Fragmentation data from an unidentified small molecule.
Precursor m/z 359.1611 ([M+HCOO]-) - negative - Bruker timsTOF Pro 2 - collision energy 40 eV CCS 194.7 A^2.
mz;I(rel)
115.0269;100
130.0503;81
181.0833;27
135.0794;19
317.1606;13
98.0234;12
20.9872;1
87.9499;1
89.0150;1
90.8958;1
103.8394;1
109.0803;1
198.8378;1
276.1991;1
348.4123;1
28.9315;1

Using [M+HCOO]-, the arithmetic 359.1611 - 44.9982 gives 314.1629 Da for M.
36 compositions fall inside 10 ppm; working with C18H22N2O3 (-0.5 ppm; RDBE 9).
Explaining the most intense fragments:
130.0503 C5H8NO3-, loss of C14H15NO2
115.0269 C4H5NO3-, loss of C15H18NO2
98.0234 C4H4NO2-, loss of C15H19NO3
Final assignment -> 3-[(2S)-2-hydroxy-3-methoxypropyl]-1-[(1R,2S)-2-(naphthalen-2-yl)cyclopropyl]urea, C18H22N2O3, COCC(O)CNC(=O)NC1CC1c1ccc2ccccc2c1
